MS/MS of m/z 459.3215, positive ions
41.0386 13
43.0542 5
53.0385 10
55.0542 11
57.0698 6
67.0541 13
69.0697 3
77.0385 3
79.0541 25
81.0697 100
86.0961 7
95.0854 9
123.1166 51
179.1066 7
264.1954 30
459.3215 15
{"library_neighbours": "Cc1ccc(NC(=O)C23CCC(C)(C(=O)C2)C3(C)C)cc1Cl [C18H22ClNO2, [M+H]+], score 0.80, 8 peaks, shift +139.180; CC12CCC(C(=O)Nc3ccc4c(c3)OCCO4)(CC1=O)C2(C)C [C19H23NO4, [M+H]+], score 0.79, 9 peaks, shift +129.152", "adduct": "[M+H]+", "candidate_formulas": "C27H42N2O4 (-0.5 ppm), C23H46F3O3P (+1.2 ppm), C22H45F3N2O2S (-2.5 ppm); 28 CHNOPSFCl formulas within 5 ppm", "formula": "C27H42N2O4", "precursor_ion": "C27H43N2O4+", "diagnostic_ions": "57.0698 = butyl cation", "rdbe": "8", "groups": "amide, ketone", "smiles": "CC12CCC(C(=O)NCCCCCNC(=O)C34CCC(C)(C(=O)C3)C4(C)C)(CC1=O)C2(C)C", "instrument": "Orbitrap ID-X, MSn scans merged into one pseudo-MS2", "collision_energy": "merged NCE 20/40/45/60"}
